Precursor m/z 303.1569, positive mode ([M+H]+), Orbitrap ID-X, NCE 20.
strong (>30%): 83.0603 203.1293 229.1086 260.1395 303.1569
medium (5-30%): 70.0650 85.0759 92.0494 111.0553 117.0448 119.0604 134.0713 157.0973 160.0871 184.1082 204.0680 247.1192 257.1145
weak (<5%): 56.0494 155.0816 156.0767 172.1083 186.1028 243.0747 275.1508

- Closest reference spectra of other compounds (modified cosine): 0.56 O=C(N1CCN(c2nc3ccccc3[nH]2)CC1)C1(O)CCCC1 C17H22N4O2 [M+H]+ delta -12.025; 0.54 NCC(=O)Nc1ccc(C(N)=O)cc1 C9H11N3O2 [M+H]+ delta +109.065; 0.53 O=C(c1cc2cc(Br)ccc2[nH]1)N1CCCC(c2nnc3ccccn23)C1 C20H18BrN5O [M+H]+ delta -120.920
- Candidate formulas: C14H18N6O2 (+1.7 ppm), C13H22F4O3 (-2.9 ppm), C13H23ClN4O2 (-4.4 ppm); 14 CHNOPSFCl formulas within 5 ppm
- Which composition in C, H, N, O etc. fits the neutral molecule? C14H18N6O2
- SMILES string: CCOC(=O)N1CCN(c2nnnn2-c2ccccc2)CC1
